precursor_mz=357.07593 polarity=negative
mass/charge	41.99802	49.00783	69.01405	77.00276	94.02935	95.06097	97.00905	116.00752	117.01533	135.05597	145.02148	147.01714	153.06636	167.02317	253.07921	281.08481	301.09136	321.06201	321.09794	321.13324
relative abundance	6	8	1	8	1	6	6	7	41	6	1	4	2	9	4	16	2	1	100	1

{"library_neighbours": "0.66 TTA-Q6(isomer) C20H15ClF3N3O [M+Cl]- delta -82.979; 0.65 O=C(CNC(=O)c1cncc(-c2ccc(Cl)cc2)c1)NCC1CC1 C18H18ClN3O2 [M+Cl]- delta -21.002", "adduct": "[M+Cl]-", "formula": "C12H14F4N4O2", "fragments": "321.09794 C12H13F4N4O2-; 281.08481 C12H11F2N4O2-; 167.02317 C5H3F4N2-; 95.06097 C5H7N2-; 41.99802 CNO-", "diagnostic_ions": "41.99802 = cyanate", "groups": "amide; alcohol; pyrazole", "smiles": "c1(C)cc(C)n(CC(=O)N2N=C(C(F)F)CC2(O)C(F)F)n1", "instrument": "Orbitrap ID-X", "collision_energy": "NCE 15/20/60 merged"}
